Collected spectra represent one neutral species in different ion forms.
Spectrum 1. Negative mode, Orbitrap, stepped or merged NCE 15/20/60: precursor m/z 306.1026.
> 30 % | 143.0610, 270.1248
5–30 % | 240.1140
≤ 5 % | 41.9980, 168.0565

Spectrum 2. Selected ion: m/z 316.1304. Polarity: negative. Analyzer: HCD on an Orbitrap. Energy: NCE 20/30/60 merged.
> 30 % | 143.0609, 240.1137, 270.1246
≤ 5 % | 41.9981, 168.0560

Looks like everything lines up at 271.1332 from 306.1026 as [M+Cl]-, 271.1322 from 316.1304 as [M+HCOO]- neutral.
So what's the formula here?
C15H17N3O2
Exercise: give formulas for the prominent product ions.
from the [M+HCOO]- precursor, 270.1246 C15H16N3O2-, 240.1137 C14H14N3O-, 143.0609 C9H7N2-
Structure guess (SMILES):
CC1(CNC(=O)c2cnc(-c3ccccc3)[nH]2)COC1
